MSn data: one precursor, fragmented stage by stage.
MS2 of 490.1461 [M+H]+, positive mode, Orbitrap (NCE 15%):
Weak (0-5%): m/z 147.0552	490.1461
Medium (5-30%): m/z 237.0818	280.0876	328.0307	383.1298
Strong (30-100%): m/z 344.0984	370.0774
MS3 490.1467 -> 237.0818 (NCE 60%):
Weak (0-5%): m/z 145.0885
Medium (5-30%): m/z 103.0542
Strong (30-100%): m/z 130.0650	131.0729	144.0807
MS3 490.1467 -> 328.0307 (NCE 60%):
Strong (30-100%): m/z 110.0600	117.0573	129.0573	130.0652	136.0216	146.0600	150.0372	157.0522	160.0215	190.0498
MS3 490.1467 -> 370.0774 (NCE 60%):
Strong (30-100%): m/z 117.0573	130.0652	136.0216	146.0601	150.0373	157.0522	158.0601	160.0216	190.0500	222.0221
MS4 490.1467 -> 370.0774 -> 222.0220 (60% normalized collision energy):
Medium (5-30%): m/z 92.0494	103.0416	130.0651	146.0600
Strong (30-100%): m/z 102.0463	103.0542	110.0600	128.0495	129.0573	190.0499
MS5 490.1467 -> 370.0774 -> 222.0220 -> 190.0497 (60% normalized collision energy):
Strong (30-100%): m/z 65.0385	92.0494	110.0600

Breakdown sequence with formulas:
C23H28N3O5S2+ -(C11H13N2O3S)-> C12H15NO2S+
C23H28N3O5S2+ -(C10H14N2)-> C13H14NO5S2+
C23H28N3O5S2+ -(C7H8N2)-> C16H20NO5S2+
1. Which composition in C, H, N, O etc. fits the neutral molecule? C23H27N3O5S2
2. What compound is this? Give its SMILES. CCCS(=O)(=O)c1c(S(=O)(=O)CCC)c2c(C)cccn2c1C(=O)NN=Cc1ccccc1
